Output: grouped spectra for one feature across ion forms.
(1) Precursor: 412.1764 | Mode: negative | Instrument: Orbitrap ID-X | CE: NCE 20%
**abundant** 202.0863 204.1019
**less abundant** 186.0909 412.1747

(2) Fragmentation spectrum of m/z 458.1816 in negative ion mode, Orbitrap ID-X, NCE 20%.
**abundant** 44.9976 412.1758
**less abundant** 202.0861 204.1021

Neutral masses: 413.1837 from 412.1764 as [M-H]-, 413.1834 from 458.1816 as [M+HCOO]-.
formula: C23H27NO6
fragments: from the [M+HCOO]- precursor, 412.1758 C23H26NO6-; 204.1021 C12H14NO2-; 44.9976 CHO2-
smiles: COc1ccccc1C1(C(=O)NCCC(O)c2ccc3c(c2)OCO3)CCOCC1
